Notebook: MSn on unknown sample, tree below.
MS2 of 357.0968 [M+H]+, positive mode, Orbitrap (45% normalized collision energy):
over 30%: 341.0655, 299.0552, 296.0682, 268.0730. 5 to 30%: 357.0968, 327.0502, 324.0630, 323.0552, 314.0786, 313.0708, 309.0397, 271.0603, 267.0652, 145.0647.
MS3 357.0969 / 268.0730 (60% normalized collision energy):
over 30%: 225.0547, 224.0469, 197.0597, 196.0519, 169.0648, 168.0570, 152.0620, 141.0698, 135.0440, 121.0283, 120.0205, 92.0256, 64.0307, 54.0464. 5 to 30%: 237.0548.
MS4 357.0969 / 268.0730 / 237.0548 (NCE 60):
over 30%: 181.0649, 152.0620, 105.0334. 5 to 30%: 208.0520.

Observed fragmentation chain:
C19H17O7+, minus C3H5O3 gives C16H12O4+, minus CH3O gives C15H9O3+
1. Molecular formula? C19H16O7
2. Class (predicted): Flavonoids / O-methylated flavonoids
3. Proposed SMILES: COc1ccc(-c2oc3cc4c(c(OC)c3c(=O)c2OC)OCO4)cc1
4. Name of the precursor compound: 7,9-dimethoxy-6-(4-methoxyphenyl)-[1,3]dioxolo[4,5-g]chromen-8-one
